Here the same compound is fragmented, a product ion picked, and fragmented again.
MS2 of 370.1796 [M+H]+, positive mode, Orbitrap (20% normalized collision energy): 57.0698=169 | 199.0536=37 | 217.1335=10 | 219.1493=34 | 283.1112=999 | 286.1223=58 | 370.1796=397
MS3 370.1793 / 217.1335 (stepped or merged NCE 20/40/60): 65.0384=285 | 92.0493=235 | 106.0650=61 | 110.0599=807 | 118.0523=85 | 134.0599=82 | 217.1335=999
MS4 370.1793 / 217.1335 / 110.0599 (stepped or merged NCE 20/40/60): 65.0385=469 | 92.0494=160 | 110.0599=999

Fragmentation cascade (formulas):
C17H28N3O4S+, minus C4H11NO3S gives C13H17N2O+, minus C7H9N gives C6H8NO+
Formula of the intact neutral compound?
C17H27N3O4S
Output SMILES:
CC(C)(C)C(=O)N(CCS(=O)(=O)N1CCOCC1)Cc1ccccn1
